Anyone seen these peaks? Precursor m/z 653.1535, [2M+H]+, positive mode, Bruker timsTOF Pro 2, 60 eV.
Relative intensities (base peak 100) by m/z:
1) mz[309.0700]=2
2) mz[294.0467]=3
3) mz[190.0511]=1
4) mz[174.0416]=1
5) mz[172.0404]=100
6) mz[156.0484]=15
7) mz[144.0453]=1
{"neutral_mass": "326.0725", "formula": "C17H14N2O3S", "smiles": "CS(=O)c1cccc(NC(=O)c2c[nH]c3ccccc3c2=O)c1", "name": "N-(3-methanesulfinylphenyl)-4-oxo-1,4-dihydroquinoline-3-carboxamide"}
